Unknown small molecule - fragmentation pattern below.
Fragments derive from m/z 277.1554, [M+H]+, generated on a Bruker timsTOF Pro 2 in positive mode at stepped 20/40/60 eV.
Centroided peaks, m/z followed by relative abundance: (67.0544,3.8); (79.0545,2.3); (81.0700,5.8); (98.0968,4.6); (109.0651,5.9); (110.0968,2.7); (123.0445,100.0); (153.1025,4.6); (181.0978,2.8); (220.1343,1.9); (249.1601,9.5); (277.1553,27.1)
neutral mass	276.1474
fragments	249.1601 C14H21N2O2+, 123.0445 C7H7O2+, 109.0651 C7H9O+
formula	C15H20N2O3
rdbe	7
groups	amide, lactam, piperazine, furan
smiles	Cc1cc(C(=O)N2CC(=O)NC3CCCCC32)oc1C
name	4-(4,5-dimethylfuran-2-carbonyl)-decahydroquinoxalin-2-one
